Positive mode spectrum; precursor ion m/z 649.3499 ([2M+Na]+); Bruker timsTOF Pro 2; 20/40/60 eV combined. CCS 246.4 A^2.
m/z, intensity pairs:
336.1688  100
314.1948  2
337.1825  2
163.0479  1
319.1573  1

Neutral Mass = 313.1790
Formula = C18H23N3O2
Name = 1-[2-benzyl-2-(hydroxymethyl)pyrrolidin-1-yl]-3-(1H-imidazol-4-yl)propan-1-one
Smiles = O=C(CCc1c[nH]cn1)N1CCCC1(CO)Cc1ccccc1
